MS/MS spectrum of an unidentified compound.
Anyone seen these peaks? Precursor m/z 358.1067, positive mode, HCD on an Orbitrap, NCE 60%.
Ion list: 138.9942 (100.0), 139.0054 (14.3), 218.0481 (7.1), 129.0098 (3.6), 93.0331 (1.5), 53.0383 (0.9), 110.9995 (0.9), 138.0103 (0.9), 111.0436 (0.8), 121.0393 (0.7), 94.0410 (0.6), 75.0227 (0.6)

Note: [M+H]+ assumed; M = 358.1067 - 1.0073 = 357.0994 Da.
50 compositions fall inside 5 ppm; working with C17H16ClN5O2 (+0.5 ppm; RDBE 12).
Fragment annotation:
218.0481 C11H9ClN3+, loss of C6H8N2O2
138.9942 C7H4ClO+, loss of C10H13N5O
Interpreted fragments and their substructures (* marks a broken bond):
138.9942 *C(=O)c1ccccc1Cl
ID: Cc1cc(NC(=O)c2ccccc2Cl)n(-c2nc(=O)c(C)c(C)[nH]2)n1  FORMULA: C17H16ClN5O2
